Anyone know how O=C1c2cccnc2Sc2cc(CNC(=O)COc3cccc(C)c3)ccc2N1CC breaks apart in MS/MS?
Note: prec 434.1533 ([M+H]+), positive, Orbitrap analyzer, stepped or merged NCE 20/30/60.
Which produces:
strong (>30%): 434.1534 [C24H24N3O3S+] 269.0743 [C15H13N2OS+] 257.0743 [C14H13N2OS+] 198.0371 [C12H8NS+]
medium (5-30%): 241.0432 [C13H9N2OS+] 229.0430 [C12H9N2OS+] 226.0321 [C13H8NOS+] 213.0484 [C12H9N2S+] 199.0209 197.0708 [C12H9N2O+]
weak (<5%): 241.0791 [C14H13N2S+] 237.1023 [C15H13N2O+] 227.0406 [C13H9NOS+] 214.0321 [C12H8NOS+] 209.0713 196.0630 [C12H8N2O+] 149.0599 [C9H9O2+] 138.0002 [C6H4NOS+] 121.0644 [C8H9O+] 42.0337 [C2H4N+]
